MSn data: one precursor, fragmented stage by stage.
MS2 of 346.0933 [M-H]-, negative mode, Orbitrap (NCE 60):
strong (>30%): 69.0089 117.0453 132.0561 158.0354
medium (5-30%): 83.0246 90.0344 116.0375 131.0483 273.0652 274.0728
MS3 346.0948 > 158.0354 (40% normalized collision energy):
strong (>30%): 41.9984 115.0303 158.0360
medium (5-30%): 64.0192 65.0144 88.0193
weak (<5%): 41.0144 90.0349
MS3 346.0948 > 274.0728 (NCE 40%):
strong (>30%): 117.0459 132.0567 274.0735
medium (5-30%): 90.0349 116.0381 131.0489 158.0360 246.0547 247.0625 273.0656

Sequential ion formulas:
C18H12N5O3- -(C10H8N2O2)-> C8H4N3O-
Q: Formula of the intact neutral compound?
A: C18H13N5O3
Q: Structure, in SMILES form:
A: Cc1nc(-c2cccc(NC(=O)c3ccc(-c4ncon4)cc3)c2)no1
